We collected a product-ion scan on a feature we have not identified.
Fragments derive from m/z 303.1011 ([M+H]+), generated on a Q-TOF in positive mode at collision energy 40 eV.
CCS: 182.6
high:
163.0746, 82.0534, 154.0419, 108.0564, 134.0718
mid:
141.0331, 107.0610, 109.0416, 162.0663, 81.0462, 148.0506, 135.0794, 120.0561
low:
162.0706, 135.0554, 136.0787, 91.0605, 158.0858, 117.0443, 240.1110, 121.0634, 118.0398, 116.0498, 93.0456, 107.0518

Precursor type [M+H]+; M(neutral) = 303.1011 - 1.0073 = 302.0938 Da.
Taking C15H15ClN4O from the 57 candidates at 10 ppm (+1.3 ppm error, RDBE 10).
Explained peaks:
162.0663 C8H8N3O+, loss of C7H8ClN
154.0419 C8H9ClN+, loss of C7H7N3O
134.0718 C7H8N3+, loss of C8H8ClNO
108.0564 C5H6N3+, loss of C10H10ClNO
82.0534 C4H6N2+, loss of C11H10ClN2O
Interpreted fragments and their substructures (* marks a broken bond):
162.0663 *Cc1cc(-c2cnn(C)c2)no1
154.0419 *CNc1cc(C)ccc1Cl
82.0534 *c1cnn(C)c1
Match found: C15H15ClN4O / Cc1ccc(Cl)c(NCc2cc(-c3cnn(C)c3)no2)c1
